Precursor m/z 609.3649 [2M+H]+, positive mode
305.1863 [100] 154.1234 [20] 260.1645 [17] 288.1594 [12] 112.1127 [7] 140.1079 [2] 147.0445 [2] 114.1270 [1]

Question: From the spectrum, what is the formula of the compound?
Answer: C17H24N2O3
Question: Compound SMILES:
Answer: CC1CCCN(C(=O)COc2ccc(CC(N)=O)cc2)CC1
Question: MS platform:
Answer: Bruker timsTOF Pro 2
Question: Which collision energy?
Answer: stepped 20/40/60 eV
Question: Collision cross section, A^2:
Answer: 251.2
